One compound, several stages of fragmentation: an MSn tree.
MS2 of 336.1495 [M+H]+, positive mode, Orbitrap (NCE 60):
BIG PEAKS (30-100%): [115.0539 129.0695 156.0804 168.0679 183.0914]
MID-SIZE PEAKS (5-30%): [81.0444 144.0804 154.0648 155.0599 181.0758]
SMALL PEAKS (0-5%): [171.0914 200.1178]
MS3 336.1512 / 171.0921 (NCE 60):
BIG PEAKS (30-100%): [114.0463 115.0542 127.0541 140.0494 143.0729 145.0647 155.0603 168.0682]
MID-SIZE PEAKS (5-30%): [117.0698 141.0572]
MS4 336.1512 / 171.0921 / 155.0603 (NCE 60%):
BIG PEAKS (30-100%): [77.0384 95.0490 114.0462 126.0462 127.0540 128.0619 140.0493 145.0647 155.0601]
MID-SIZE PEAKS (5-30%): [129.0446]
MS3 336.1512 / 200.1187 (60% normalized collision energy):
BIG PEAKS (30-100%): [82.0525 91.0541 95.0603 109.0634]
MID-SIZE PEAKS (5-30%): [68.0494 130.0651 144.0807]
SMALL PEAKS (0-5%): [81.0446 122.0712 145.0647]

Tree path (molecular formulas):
C20H19FN3O+, minus C9H8FNO gives C11H11N2+, minus CH4 gives C10H7N2+
C20H19FN3O+, minus C8H5FO gives C12H14N3+
MolecularFormula: C20H18FN3O
Which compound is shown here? 2-(2-FLUOROPHENYL)-1-{4-PHENYL-1H,4H,5H,6H,7H-IMIDAZO[4,5-C]PYRIDIN-5-YL}ETHAN-1-ONE
Structure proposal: O=C(Cc1ccccc1F)N1CCc2[nH]cnc2C1c1ccccc1
